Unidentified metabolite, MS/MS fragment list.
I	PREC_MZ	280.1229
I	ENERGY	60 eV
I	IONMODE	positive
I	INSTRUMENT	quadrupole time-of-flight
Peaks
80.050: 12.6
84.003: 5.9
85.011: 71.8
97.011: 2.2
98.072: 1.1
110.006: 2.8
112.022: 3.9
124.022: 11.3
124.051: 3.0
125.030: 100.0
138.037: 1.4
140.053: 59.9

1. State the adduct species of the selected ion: [M+H]+
2. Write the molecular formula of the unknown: C12H17N5OS
3. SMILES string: CCc1nc(C(C)NC(=O)Nc2cnn(C)c2)cs1
